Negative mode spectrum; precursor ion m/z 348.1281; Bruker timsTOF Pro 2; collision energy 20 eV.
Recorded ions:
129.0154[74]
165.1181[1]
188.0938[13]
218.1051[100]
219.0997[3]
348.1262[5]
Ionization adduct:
[M-H]-
Proposed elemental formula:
C16H17F2N5O2
Precursor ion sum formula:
C16H16F2N5O2-
Predicted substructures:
alcohol, benzene ring, pyrimidine, aryl fluoride
Deduced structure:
CCc1cc(NCC(O)COc2ccc(F)c(F)c2)n2ncnc2n1
Annotated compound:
1-(3,4-difluorophenoxy)-3-({5-ethyl-[1,2,4]triazolo[1,5-a]pyrimidin-7-yl}amino)propan-2-ol
